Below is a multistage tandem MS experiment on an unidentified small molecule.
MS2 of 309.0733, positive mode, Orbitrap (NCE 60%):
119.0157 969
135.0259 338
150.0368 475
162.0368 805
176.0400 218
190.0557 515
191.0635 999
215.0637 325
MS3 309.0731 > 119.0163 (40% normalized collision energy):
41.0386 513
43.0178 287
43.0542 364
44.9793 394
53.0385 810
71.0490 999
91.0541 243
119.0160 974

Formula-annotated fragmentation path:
C14H17N2O2S2+ -(C10H10N2S)-> C4H7O2S+
1. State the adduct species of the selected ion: [M+H]+
2. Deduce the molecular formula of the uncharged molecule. C14H16N2O2S2
3. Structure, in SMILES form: n1c(-c2ccccc2)csc1N(C)C1CCS(=O)(=O)C1
